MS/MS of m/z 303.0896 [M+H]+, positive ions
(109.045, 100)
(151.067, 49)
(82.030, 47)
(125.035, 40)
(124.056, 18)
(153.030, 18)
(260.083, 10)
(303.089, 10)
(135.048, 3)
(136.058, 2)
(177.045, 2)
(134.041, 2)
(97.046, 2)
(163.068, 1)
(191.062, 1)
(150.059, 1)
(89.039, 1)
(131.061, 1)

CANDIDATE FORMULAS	C11H20F2O3S2 (+0.4 ppm), C8H17Cl2FN6O (-0.6 ppm), C14H11FN4O3 (+2.7 ppm), C10H15F4N2O2P (+5.3 ppm), C9H20ClN2O5P (+8.2 ppm); 54 CHNOPSFCl formulas within 10 ppm
FORMULA	C14H11FN4O3
FRAGMENTS	151.067 C8H8FN2+, 109.045 C7H6F+
SMILES	O=c1ccn(Cc2nc(Cc3cccc(F)c3)no2)c(=O)[nH]1
INSTRUMENT	Bruker timsTOF Pro 2
COLLISION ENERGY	20/40/60 eV combined
CCS	166.3
